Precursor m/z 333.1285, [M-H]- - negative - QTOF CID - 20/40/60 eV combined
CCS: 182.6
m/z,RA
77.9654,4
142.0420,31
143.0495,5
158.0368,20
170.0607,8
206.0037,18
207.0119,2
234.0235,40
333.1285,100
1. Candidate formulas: C17H22N2O3S (+2.0 ppm), C20H18F4 (+3.9 ppm), C14H20F2N2O5 (+5.2 ppm); 62 CHNOPSFCl formulas within 10 ppm
2. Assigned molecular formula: C17H22N2O3S
3. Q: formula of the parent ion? C17H21N2O3S-
4. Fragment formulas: 234.0235 C11H8NO3S-; 206.0037 C10H6O3S-; 77.9654 NO2S-
5. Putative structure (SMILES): CCOc1ccc(S(=O)(=O)NCC2CCCN2)c2ccccc12
